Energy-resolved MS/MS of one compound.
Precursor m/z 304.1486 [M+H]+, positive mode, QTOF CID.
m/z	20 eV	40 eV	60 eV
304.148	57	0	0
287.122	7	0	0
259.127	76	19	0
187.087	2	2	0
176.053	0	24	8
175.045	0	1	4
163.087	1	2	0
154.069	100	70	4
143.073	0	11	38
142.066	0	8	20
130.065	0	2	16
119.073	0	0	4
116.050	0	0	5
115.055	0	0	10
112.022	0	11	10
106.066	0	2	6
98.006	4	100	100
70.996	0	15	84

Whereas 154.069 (C8H12NS+) is the most intense fragment under gentle conditions, 98.006 (C4H4NS+) prevails under harsh ones.
{"fragments": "259.127 C15H19N2S+; 154.069 C8H12NS+; 130.065 C9H8N+; 98.006 C4H4NS+", "formula": "C16H21N3OS", "smiles": "CC(C)(C)c1nc(CNc2ccc(CC(N)=O)cc2)cs1"}
